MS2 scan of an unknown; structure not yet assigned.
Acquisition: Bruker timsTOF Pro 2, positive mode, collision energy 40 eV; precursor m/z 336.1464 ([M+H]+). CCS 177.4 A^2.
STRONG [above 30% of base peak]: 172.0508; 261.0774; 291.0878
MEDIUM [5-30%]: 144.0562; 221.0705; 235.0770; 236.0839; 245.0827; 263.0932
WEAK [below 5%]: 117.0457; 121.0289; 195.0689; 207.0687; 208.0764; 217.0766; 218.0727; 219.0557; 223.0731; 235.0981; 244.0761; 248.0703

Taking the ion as [M+H]+, the neutral mass is 336.1464 - 1.0073 = 335.1391 Da.
We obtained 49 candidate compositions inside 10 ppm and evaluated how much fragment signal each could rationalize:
C10H19ClFN9O +1.8 ppm, 94%
C9H19FN9O2P +2.4 ppm, 100%
C18H17N5O2 +2.7 ppm, 100%
Equal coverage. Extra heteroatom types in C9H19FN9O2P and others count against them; C18H17N5O2 stands (+2.7 ppm, RDBE 13).
Product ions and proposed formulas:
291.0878 C16H11N4O2+, loss of dimethylamine or ethylamine (C2H7N)
263.0932 C15H11N4O+, loss of C3H7NO
261.0774 C15H9N4O+, loss of C3H9NO
245.0827 C15H9N4+, loss of C3H9NO2
221.0705 C14H9N2O+, loss of C4H9N3O
172.0508 C9H6N3O+, loss of C9H12N2O
144.0562 C8H6N3+, loss of C10H12N2O2
Substructures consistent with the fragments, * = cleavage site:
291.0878 *C(=O)c1cccc(NC(=O)c2cccc(-c3ncn[nH]3)c2)c1
263.0932 *c1cccc(NC(=O)c2cccc(-c3ncn[nH]3)c2)c1
261.0774 *c1cccc(NC(=O)c2cccc(-c3ncn[nH]3)c2)c1
172.0508 *C(=O)c1cccc(-c2ncn[nH]2)c1
Compound: CN(C)C(=O)c1cccc(NC(=O)c2cccc(-c3ncn[nH]3)c2)c1; Formula: C18H17N5O2
